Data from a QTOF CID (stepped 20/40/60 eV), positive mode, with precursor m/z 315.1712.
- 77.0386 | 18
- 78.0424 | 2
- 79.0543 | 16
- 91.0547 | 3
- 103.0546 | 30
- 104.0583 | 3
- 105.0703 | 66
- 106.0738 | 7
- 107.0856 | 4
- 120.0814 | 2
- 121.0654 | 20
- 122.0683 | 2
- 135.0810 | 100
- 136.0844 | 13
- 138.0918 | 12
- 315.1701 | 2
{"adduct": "[M+H]+", "formula": "C18H22N2O3", "diagnostic_ions": "91.0547 = benzyl/tropylium, 77.0386 = phenyl", "smiles": "COc1cc(C)ccc1CNC(=O)NC(CO)c1ccccc1"}
